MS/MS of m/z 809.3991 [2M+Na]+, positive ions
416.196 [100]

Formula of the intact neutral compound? C23H27N3O3. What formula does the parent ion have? C46H54N6NaO6+. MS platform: Bruker timsTOF Pro 2. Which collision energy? 60 eV. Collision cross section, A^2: 282.8.
